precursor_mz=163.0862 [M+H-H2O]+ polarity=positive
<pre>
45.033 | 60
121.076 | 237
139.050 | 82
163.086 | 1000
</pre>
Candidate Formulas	C9H12N2O2 (-2.2 ppm), C4H13ClN6 (+2.6 ppm)
Formula	C9H12N2O2
Fragments	121.076 C7H9N2+
Smiles	CC1CCCc2nc(C(=O)O)cn21
Instrument	Orbitrap ID-X
Collision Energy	NCE 20%
